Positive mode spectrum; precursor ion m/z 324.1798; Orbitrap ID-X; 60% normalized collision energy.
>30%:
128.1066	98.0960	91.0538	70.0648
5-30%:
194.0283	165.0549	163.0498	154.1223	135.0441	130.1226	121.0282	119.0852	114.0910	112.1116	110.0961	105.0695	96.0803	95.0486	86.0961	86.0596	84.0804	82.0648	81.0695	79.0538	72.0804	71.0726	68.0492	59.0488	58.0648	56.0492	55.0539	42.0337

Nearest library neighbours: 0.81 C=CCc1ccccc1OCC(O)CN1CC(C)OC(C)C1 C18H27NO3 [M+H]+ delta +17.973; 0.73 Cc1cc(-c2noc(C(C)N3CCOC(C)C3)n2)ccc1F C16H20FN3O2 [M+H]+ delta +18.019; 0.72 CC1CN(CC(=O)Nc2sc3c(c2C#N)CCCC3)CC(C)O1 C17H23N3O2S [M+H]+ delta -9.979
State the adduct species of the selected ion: [M+H]+
Formula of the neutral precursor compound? C17H25NO5
Which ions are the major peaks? 128.1066 C7H14NO+; 110.0961 C7H12N+; 98.0960 C6H12N+; 96.0803 C6H10N+; 91.0538 C7H7+; 72.0804 C4H10N+; 70.0648 C4H8N+; 59.0488 C3H7O+
Mass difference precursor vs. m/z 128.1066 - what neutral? C10H12O4
What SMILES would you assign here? C(C(O)COc1ccc(C(=O)OC)cc1)N1CC(C)OC(C)C1
